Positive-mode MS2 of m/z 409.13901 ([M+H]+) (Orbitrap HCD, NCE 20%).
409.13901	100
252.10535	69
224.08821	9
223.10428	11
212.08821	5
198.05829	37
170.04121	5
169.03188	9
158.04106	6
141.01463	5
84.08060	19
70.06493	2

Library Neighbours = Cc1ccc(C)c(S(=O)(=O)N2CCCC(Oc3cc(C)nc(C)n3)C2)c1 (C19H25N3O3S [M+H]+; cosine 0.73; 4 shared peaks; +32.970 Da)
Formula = C20H22F2N2O3S
Fragments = 252.10535 C13H18NO2S+, 223.10428 C12H13F2N2+, 198.05829 C9H12NO2S+, 169.03188 C8H9O2S+, 84.08060 C5H10N+
Smiles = Cc1ccc(C)c(S(=O)(=O)N2CCCC2CNC(=O)c2c(F)cccc2F)c1
